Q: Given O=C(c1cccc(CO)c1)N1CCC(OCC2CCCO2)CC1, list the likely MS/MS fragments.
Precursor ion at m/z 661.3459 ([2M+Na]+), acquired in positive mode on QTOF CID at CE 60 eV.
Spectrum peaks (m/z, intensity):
- 342.167 [999] <C18H25NNaO4+>
- 190.065 [116]
- 149.060 [241] <C9H9O2+>
- 135.046 [22] <C8H7O2+>
- 107.051 [31] <C7H7O+>
CCS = 247.7
